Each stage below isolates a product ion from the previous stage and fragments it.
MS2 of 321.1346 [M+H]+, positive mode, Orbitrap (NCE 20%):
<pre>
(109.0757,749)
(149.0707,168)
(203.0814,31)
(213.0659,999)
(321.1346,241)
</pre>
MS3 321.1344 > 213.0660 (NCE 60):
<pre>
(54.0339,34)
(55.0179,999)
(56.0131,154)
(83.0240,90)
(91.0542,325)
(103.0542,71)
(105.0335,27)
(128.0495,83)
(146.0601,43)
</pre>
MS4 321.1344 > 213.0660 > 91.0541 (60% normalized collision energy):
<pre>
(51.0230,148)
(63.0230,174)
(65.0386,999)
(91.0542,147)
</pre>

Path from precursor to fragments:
C18H17N4O2+ -(C6H8N2)-> C12H9N2O2+
{"formula": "C18H16N4O2", "smiles": "c1(NC(=O)Cn2cnc(-c3ccccc3)cc2=O)ncccc1C"}
